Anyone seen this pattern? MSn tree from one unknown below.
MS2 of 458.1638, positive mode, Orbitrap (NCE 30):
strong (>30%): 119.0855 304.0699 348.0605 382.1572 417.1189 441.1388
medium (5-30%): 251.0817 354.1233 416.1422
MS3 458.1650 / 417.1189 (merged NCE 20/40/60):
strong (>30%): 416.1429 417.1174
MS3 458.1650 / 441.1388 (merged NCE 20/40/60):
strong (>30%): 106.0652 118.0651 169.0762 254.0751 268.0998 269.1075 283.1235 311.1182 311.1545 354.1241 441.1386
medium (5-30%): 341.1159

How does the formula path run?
C25H24N5O2S+, minus H9S gives C25H15N5O2+
C25H24N5O2S+, minus H3N gives C25H21N4O2S+
1. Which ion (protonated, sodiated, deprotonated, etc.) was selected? [M+H]+
2. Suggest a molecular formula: C25H23N5O2S
3. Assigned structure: Cn1cc(C2=C(c3cn(CCCSC(=N)N)c4ccccc34)C(=O)NC2=O)c2ccccc21
4. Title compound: bisindolylmaleimide IX
